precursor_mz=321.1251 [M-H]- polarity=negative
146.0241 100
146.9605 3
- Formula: C19H18N2O3
- Main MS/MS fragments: 146.0241 C8H4NO2-
- Name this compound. 4-tert-butyl-N-(1,3-dioxo-1,3-dihydro-2H-isoindol-2-yl)benzamide
- Suggested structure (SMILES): CC(C)(C)c1ccc(C(=O)NN2C(=O)c3ccccc3C2=O)cc1
- Which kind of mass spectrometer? Orbitrap ID-X
- Which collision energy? NCE 45
